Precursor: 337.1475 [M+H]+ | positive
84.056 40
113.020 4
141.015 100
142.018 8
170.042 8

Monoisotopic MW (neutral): 336.1398
Candidate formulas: C16H18F2N4O2 (+1.3 ppm), C19H20N4S (-1.9 ppm), C10H20F4N4O4 (-5.5 ppm), C12H14F2N10 (+9.3 ppm); 57 CHNOPSFCl formulas within 10 ppm
Candidate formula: C16H18F2N4O2
Which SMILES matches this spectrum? CC(C)(C)n1cc(NC(=O)CNC(=O)c2cc(F)cc(F)c2)cn1
Which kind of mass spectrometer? Bruker timsTOF Pro 2
Collision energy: 40 eV
Collision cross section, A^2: 187.1
